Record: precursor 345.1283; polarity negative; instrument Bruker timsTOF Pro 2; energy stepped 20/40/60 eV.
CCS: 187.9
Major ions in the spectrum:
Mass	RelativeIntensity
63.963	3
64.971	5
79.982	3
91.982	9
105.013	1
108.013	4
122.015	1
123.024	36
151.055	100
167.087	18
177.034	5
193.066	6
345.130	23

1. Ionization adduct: [M-H]-
2. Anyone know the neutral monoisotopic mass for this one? 346.1351
3. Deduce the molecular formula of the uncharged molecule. C18H22N2O3S
4. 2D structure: CCS(=O)(=O)NCCNC(=O)Cc1ccc(-c2ccccc2)cc1
5. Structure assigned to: 2-{[1,1'-biphenyl]-4-yl}-N-(2-ethanesulfonamidoethyl)acetamide
